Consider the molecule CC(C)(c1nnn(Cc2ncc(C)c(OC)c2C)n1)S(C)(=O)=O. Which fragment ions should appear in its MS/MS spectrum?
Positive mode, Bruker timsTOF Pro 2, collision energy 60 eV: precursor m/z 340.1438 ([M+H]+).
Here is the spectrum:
[77.039,10],[79.055,6],[94.066,4] C6H8N+,[106.065,11] C7H8N+,[108.081,15] C7H10N+,[120.081,12] C8H10N+,[121.089,27] C8H11N+,[122.060,4] C7H8NO+,[122.096,16] C8H12N+,[123.068,6],[136.076,100] C8H10NO+,[149.071,13],[150.092,23] C9H12NO+,[151.099,13],[165.103,6],[174.091,5]
CCS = 176.6
